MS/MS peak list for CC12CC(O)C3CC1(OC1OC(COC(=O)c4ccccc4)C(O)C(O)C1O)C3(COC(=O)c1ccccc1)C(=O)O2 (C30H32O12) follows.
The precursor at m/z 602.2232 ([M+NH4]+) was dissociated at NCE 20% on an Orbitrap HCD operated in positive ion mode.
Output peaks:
105.0333 100 C7H5O+
123.0439 4 C7H7O2+
127.0389 5 C6H7O3+
145.0495 4 C6H9O4+
151.0752 11 C9H11O2+
179.0701 13 C10H11O3+
197.0807 69 C10H13O4+
249.0757 22 C13H13O5+
267.0863 48 C13H15O6+
301.1073 30 C17H17O5+
319.1176 88 C17H19O6+
